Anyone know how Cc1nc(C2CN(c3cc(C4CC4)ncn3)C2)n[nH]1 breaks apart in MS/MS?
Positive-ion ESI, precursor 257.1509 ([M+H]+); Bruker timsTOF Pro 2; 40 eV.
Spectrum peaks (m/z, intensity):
abundant [above 30% of base peak]	148.087
less abundant [5-30%]	94.066 121.077
low abundance [below 5%]	80.050 119.061 122.073 216.125
CCS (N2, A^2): 166.2
